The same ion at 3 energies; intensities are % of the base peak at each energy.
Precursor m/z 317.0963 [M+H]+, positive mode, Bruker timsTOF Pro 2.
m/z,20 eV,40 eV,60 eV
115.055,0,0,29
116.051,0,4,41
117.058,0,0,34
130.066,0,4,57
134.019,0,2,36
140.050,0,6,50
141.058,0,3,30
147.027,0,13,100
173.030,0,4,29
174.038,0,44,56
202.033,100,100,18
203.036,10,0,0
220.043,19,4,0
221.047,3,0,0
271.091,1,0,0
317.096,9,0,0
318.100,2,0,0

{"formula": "C16H16N2O3S", "smiles": "Cc1ccccc1-c1nc(C(=O)N(CC(=O)O)C2CC2)cs1"}
